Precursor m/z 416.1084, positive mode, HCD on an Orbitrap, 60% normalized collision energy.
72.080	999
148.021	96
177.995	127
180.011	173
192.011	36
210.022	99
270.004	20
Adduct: [M+H]+
Candidate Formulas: C16H17F3N5O3P (-2.4 ppm), C20H21N3O3S2 (-3.2 ppm), C14H19FN7O3PS (+4.7 ppm); 104 CHNOPSFCl formulas within 5 ppm
Formula: C20H21N3O3S2
Groups: ester; amide; methoxy; tertiary amine; benzene ring; thiophene; thiazole
Smiles: c1ccc2nc(C(=O)Nc3sc4c(c3C(=O)OC)CCN(C(C)C)C4)sc2c1
